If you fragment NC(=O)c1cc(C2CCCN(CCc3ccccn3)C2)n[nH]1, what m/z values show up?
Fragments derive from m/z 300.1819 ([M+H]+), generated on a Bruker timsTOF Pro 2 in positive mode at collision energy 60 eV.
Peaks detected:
65.0388 164 C5H5+
77.0388 265 C6H5+
79.0546 191 C6H7+
91.0545 586 C7H7+
106.0652 191 C7H8N+
118.0653 198 C8H8N+
132.0806 160 C9H10N+
134.0966 387 C9H12N+
135.0924 545 C8H11N2+
147.0556 634 C8H7N2O+
161.0716 161 C9H9N2O+
190.0980 999 C10H12N3O+
Collision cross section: 168.8
